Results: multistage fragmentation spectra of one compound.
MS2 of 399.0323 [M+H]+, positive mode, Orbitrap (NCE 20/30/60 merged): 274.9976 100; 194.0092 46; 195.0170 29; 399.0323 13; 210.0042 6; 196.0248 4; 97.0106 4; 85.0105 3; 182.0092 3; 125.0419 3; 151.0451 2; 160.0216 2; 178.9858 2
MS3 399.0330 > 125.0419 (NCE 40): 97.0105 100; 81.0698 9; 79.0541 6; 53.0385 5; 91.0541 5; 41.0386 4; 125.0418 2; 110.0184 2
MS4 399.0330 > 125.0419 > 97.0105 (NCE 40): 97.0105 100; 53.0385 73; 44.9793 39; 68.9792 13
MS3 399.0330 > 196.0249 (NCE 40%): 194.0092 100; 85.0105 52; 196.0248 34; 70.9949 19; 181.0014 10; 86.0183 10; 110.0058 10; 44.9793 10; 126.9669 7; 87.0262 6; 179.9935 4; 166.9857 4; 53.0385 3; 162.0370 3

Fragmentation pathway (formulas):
C16H19N2O2S4+ -(C9H10N2O2S3)-> C7H9S+ -(C2H4)-> C5H5S+
C16H19N2O2S4+ -(C7H9NO2S2)-> C9H10NS2+
- Based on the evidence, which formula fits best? C16H18N2O2S4
- What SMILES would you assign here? CCc1csc(-c2ccc(S(=O)(=O)NC(CC)c3cccs3)s2)n1
- Compound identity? 5-(4-ETHYL-1,3-THIAZOL-2-YL)-N-[1-(THIOPHEN-2-YL)PROPYL]THIOPHENE-2-SULFONAMIDE
